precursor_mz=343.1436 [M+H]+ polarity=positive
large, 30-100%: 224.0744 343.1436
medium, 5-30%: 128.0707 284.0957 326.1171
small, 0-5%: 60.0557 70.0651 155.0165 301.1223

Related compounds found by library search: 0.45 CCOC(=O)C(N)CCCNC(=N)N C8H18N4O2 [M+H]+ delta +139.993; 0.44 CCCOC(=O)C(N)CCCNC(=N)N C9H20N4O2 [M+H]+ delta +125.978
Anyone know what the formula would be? C14H22N4O4S
Precursor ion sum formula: C14H23N4O4S+
Can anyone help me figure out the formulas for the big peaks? 326.1171 C14H20N3O4S+, 284.0957 C13H18NO4S+, 224.0744 C11H14NO2S+, 128.0707 C6H10NO2+, 60.0557 CH6N3+
Detected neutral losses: H3N (ammonia) to 326.1171
Annotated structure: COC(=O)C(CCCN=C(N)N)NS(=O)(=O)c1ccc(C)cc1
What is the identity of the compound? Tame
Instrument: Orbitrap ID-X
Collision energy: NCE 20
